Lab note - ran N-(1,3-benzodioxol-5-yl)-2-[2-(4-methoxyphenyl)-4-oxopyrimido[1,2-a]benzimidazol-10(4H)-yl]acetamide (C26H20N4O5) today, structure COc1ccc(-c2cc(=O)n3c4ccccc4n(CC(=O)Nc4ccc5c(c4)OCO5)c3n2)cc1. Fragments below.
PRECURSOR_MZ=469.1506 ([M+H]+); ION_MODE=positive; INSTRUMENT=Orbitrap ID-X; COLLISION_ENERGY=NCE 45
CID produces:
120.044[21] C7H6NO+
148.039[34] C8H6NO2+
276.113[325] C17H14N3O+
289.084[41]
292.108[189] C17H14N3O2+
304.108[1000] C18H14N3O2+
332.103[35] C19H14N3O3+
469.149[34] C26H21N4O5+
